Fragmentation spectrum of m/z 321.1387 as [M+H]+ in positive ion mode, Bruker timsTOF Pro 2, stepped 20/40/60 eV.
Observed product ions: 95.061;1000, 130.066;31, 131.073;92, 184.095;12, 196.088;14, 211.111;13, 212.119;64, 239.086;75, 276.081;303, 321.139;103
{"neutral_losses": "C2H7N (dimethylamine or ethylamine) to 276.081", "formula": "C15H20N4O2S", "groups": "aniline nitrogen, sulfonamide, benzene ring, imidazole", "smiles": "CN(C)S(=O)(=O)c1ccc2c(c1)N(Cc1nccn1C)CC2"}
